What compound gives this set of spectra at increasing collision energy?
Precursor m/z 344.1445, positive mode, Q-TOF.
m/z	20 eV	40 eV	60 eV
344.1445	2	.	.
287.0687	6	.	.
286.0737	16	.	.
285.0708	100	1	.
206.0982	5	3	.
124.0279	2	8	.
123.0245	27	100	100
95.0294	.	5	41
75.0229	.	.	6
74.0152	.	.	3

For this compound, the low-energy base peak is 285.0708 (C12H14FN2O3S+) and the high-energy base peak is 123.0245 (C7H4FO+).
Adduct	[M+H]+
Formula	C15H22FN3O3S
Smiles	c1(C(=O)N2CCC(NS(=O)(=O)N(C)CC)CC2)ccccc1F
